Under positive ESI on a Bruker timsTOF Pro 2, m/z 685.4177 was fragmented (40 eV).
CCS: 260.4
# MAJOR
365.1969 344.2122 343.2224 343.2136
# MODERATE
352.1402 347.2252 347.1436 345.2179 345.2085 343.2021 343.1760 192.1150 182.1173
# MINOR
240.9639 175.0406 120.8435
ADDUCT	[2M+H]+
FORMULA	C19H26N4O2
SMILES	CC(C)Cc1cc(C(=O)N2CCC(Cc3cnn(C)c3)C2)cc(O)n1
